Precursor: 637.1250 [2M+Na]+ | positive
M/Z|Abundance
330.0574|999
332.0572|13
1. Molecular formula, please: C15H14FNO3S
2. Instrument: Bruker timsTOF Pro 2
3. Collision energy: 60 eV
4. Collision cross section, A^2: 242.1
